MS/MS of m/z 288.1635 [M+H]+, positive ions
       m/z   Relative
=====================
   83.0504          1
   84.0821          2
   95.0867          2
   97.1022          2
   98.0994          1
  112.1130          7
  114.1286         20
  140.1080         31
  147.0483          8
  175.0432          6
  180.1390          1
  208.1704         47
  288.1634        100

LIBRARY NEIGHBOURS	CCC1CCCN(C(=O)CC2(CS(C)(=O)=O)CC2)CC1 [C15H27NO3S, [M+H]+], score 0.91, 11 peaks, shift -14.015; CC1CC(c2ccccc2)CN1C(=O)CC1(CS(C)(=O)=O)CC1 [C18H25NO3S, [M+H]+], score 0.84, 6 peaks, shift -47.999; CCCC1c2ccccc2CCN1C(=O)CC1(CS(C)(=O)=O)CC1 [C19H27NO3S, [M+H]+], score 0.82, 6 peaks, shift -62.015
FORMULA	C14H25NO3S
PRECURSOR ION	C14H26NO3S+
GROUPS	amide, sulfone, long alkyl chain
SMILES	C1CCCCN(C(=O)CC2(CS(C)(=O)=O)CC2)CC1
INSTRUMENT	Bruker timsTOF Pro 2
COLLISION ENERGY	20/40/60 eV combined
CCS	164.4
